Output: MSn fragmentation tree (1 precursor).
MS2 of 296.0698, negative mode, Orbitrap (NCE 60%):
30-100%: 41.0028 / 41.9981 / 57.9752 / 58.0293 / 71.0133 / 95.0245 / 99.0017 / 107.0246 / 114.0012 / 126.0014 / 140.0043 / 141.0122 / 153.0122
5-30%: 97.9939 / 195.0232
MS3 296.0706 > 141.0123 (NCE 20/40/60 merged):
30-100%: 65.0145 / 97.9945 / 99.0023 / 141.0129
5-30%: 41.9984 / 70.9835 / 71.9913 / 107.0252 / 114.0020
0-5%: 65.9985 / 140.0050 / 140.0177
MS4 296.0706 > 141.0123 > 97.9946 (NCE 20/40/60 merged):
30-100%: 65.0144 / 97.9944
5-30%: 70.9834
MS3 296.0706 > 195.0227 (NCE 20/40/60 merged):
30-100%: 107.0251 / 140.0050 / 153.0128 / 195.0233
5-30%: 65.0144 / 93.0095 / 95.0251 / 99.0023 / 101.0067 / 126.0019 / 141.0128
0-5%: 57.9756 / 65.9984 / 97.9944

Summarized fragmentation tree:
C12H14N3O4S- -(C7H9NO3)-> C5H5N2OS- -(C2H3O)-> C3H2N2S-
C12H14N3O4S- -(C4H7NO2)-> C8H7N2O2S-
Determine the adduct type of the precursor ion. [M-H]-
Which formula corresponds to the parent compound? C12H15N3O4S
Please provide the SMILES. CC(=O)N1CC(C(=O)Nc2ncc(C3(O)COC3)s2)C1
